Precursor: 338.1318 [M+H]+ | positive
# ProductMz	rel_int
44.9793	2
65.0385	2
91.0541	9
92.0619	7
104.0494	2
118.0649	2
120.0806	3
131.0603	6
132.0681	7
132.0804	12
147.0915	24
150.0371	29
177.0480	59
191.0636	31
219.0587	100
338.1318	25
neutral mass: 337.1249
candidate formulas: C18H21ClFNO2 (+0.1 ppm), C11H23N5O3S2 (+0.9 ppm), C19H19N3OS (-1.1 ppm), C15H22ClF2NO3 (-3.3 ppm), C10H19N5O8 (+3.4 ppm); 28 CHNOPSFCl formulas within 5 ppm
formula: C19H19N3OS
smiles: Cc1cc2nc(SCC(=O)N3CCc4ccccc43)[nH]c2cc1C
instrument: Orbitrap ID-X, MSn scans merged into one pseudo-MS2
collision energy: merged NCE 20/30/40/60
